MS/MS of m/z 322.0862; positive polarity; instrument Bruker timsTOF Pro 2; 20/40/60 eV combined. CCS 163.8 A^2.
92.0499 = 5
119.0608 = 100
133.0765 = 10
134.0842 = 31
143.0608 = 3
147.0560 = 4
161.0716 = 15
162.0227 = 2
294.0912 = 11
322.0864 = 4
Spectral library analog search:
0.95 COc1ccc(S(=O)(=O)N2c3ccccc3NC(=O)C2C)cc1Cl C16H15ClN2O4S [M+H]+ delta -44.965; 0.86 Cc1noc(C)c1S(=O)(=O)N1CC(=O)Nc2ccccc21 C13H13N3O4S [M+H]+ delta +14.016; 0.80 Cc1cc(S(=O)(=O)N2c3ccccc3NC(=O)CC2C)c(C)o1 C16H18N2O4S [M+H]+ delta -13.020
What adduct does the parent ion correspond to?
[M+H]+
Which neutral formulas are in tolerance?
C14H15N3O4S (+1.9 ppm), C12H17FNO6P (+3.6 ppm), C13H18Cl2FN3O (-6.8 ppm); 71 CHNOPSFCl formulas within 10 ppm
Composition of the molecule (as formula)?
C14H15N3O4S
What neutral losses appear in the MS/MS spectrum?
CO (carbon monoxide) to 294.0912
Give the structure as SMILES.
C1(=O)Nc2ccccc2N(S(=O)(=O)c2c(C)noc2C)C1C
